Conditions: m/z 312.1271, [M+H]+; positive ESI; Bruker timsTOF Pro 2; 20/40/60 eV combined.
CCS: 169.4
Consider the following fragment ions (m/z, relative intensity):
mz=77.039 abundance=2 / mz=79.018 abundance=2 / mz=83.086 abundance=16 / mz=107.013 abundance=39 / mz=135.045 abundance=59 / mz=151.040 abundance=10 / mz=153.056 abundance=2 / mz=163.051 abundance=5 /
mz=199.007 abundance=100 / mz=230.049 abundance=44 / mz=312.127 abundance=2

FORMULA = C15H21NO4S
GROUPS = sulfonamide, benzene ring
SMILES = c12cc(S(=O)(=O)N(C)C3CC(C)(C)C3)ccc1OCCO2
NAME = N-(3,3-dimethylcyclobutyl)-N-methyl-2,3-dihydro-1,4-benzodioxine-6-sulfonamide
